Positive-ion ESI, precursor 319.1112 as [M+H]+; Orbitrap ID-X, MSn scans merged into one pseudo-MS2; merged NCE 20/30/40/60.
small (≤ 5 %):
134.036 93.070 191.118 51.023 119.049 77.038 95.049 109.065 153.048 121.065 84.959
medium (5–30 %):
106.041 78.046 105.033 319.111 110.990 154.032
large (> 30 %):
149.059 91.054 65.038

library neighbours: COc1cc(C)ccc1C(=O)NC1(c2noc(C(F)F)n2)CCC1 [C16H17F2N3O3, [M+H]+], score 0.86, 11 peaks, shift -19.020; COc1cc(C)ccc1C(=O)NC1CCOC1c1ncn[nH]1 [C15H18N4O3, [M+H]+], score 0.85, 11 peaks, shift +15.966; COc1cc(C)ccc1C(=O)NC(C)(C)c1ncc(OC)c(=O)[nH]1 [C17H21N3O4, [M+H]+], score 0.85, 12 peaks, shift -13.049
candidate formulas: C16H18N2O3S (+0.3 ppm), C14H20F2N2S2 (+1.0 ppm), C16H15F5O (-1.2 ppm), C17H11FN6 (+3.1 ppm); 34 CHNOPSFCl formulas within 5 ppm
formula: C16H18N2O3S
diagnostic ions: 105.033 = benzoyl; 77.038 = phenyl
smiles: COc1c(C)cccc1C(=O)NCCNC(=O)c1cccs1
